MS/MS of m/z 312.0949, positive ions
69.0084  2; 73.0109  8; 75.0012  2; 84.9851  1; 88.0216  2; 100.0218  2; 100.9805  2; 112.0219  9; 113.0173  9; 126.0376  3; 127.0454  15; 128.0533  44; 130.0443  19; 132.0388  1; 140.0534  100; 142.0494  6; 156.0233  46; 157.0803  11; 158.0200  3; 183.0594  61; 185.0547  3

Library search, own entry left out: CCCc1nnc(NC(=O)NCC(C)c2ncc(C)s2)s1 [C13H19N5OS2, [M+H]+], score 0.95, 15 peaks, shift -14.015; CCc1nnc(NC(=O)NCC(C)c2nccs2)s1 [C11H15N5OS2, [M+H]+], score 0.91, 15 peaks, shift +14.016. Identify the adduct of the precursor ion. [M+H]+. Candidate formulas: C12H17N5OS2 (+0.6 ppm), C10H19FN3O3PS (+2.4 ppm), C17H14FN3S (-5.2 ppm); 51 CHNOPSFCl formulas within 10 ppm. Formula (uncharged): C12H17N5OS2. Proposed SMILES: n1nc(NC(=O)NCC(C)c2ncc(C)s2)sc1CC. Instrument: Bruker timsTOF Pro 2. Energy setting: 40 eV. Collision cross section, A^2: 171.5.
